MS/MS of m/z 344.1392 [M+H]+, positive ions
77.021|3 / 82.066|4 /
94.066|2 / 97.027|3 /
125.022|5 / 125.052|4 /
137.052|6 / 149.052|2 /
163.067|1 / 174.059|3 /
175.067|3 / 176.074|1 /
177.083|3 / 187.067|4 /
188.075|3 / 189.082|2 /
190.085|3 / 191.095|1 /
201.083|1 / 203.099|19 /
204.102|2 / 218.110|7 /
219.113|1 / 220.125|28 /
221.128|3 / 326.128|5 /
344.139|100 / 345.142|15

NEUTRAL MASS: 343.1308
FORMULA: C16H17F4N3O
NEUTRAL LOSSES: H2O (water) to 326.128
GROUPS: amide, benzene ring, piperidine, imidazole, trifluoromethyl, aryl fluoride
SMILES: O=C(CCC(F)(F)F)N1CCC(c2nc3c(F)cccc3[nH]2)CC1
NAME: 4,4,4-trifluoro-1-[4-(4-fluoro-1H-1,3-benzodiazol-2-yl)piperidin-1-yl]butan-1-one
INSTRUMENT: Bruker timsTOF Pro 2
COLLISION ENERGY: 20/40/60 eV combined
CCS: 167.3
